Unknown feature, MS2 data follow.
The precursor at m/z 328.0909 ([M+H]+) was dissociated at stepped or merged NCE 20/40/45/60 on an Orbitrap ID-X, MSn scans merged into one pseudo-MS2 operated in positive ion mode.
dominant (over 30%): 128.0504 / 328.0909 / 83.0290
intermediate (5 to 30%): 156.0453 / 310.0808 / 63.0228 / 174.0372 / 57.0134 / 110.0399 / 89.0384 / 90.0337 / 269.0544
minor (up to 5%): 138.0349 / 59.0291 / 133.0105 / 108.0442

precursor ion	C17H15FN3OS+
fragments	310.0808 C17H13FN3S+; 174.0372 C10H8NS+; 110.0399 C6H5FN+
formula	C17H14FN3OS
rdbe	12
smiles	Cc1nc(-c2cccc(NC(=O)c3cc(C)c(F)cn3)c2)cs1
